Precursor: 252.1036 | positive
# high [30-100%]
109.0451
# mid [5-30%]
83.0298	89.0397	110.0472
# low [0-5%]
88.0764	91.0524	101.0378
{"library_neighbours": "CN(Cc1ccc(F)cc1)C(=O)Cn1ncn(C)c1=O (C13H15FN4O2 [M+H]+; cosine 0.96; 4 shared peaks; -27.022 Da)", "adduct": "[M+H-NH3]+", "formula": "C13H17FN2O3", "diagnostic_ions": "109.0451 = fluorobenzyl, 91.0524 = benzyl/tropylium", "smiles": "c1cc(CC(=O)N(CCOC)CC(N)=O)ccc1F", "instrument": "Bruker timsTOF Pro 2", "collision_energy": "60 eV", "ccs": "153.4"}
